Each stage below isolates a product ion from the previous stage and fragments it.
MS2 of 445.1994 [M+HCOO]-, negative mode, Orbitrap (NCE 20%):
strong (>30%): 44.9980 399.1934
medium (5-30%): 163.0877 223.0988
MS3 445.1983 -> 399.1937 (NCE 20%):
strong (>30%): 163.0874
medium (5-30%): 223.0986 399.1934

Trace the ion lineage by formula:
C24H25N6O3- -(CH2O2)-> C23H23N6O-
1. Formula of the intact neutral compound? C23H24N6O
2. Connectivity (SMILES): Cc1ccc(-c2nc3cnccn3c2NCCC(=O)NC(C)c2ccccn2)cc1
